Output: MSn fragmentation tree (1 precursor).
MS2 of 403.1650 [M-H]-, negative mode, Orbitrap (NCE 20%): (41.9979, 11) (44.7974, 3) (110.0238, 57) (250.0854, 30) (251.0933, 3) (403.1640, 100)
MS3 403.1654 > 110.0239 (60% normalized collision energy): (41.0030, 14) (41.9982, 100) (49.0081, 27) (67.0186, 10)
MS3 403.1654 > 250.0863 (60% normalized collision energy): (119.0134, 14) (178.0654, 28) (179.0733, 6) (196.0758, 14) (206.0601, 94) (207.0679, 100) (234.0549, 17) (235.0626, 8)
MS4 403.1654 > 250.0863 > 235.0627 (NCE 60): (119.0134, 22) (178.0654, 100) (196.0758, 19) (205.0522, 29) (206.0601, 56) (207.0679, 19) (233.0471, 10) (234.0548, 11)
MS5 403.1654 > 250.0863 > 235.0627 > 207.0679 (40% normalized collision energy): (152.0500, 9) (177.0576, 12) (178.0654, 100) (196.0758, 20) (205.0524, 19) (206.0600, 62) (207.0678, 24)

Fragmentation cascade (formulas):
C24H23N2O4- -(C19H19NO2)-> C5H4NO2-
C24H23N2O4- -(C8H11NO2)-> C16H12NO2- -(CH3)-> C15H9NO2- -(CO)-> C14H9NO-
Which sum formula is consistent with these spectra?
C24H24N2O4
Structure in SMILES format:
c1cc(C(CNC(=O)c2ccco2)c2c[nH]c3ccccc23)cc(OC)c1OCC
